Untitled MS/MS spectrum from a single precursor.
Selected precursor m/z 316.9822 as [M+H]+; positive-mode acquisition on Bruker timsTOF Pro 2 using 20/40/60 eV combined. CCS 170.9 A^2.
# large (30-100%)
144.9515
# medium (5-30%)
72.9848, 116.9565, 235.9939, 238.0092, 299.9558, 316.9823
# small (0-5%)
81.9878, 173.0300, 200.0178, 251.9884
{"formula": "C11H9ClN2O3S2", "groups": "amide, sulfonamide, benzene ring, thiophene, aryl chloride", "smiles": "NS(=O)(=O)c1ccc(NC(=O)c2sccc2Cl)cc1"}
